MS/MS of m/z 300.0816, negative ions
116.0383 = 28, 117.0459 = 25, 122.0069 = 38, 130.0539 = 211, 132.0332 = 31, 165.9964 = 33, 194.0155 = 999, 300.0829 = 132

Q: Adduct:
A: [M-H]-
Q: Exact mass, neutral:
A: 301.0885
Q: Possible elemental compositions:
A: C23H11N (-0.9 ppm), C15H15N3O2S (+1.3 ppm), C8H18ClFN5O2P (+6.0 ppm); 45 CHNOPSFCl formulas within 10 ppm
Q: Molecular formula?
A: C15H15N3O2S
Q: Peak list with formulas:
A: 194.0155 C8H6N2O2S-; 165.9964 C7H4NO2S-; 130.0539 C8H6N2-; 122.0069 C6H4NS-
Q: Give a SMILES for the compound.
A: CN(CC1=Nc2ccccc2S(=O)(=O)N1)c1ccccc1
Q: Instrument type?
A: Bruker timsTOF Pro 2
Q: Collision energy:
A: 40 eV
Q: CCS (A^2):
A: 169.4
